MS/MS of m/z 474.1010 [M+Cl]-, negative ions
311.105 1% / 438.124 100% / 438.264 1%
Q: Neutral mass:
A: 439.1314
Q: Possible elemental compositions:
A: C19H15F2N9O2 (-0.2 ppm), C21H21N5O4S (+0.4 ppm), C19H23FN3O6P (+1.7 ppm); 116 CHNOPSFCl formulas within 5 ppm
Q: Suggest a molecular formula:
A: C21H21N5O4S
Q: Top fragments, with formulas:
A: 438.124 C21H20N5O4S-
Q: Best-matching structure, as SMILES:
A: CCc1nnc2sc(-c3ccc(NC(=O)c4cc(OC)c(OC)c(OC)c4)cc3)nn12
Q: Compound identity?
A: N-[4-(3-ethyl[1,2,4]triazolo[3,4-b][1,3,4]thiadiazol-6-yl)phenyl]-3,4,5-trimethoxybenzamide
Q: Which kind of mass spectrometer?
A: Orbitrap ID-X
Q: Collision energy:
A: NCE 20
